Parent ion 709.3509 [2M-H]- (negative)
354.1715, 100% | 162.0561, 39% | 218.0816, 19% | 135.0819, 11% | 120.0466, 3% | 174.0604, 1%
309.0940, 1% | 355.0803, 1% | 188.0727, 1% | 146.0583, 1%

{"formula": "C21H25NO4", "groups": "lactam, alcohol, benzene ring", "smiles": "Cc1ccc(C)c(OCC(O)COc2ccc3c(c2)NC(=O)CC3)c1C", "instrument": "Bruker timsTOF Pro 2", "collision_energy": "stepped 20/40/60 eV", "ccs": "263.8"}
